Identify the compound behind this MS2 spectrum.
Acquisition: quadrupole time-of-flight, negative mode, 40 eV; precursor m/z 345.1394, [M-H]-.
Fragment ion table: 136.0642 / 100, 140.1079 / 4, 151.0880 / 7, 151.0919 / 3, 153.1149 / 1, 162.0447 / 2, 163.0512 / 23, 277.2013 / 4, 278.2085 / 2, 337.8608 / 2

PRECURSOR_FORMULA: C17H21N4O2S-. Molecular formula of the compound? C17H22N4O2S. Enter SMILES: CCc1nc(OC)ccc1NC(=O)N1CCC(c2nc(C)cs2)C1.
